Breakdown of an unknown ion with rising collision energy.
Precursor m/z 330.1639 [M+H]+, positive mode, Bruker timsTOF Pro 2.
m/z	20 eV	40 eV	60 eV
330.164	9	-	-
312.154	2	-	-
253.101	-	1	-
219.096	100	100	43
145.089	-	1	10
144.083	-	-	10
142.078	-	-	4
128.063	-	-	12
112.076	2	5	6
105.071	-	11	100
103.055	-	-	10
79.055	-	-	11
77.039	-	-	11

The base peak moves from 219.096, C12H15N2S+, at the lowest energy to 105.071, C8H9+, at the highest.
1. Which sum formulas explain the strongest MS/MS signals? 219.096 C12H15N2S+; 105.071 C8H9+; 79.055 C6H7+; 77.039 C6H5+
2. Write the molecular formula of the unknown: C18H23N3OS
3. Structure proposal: Cc1ccc(Cc2sc(NC(=O)C3CCC(N)C3)nc2C)cc1
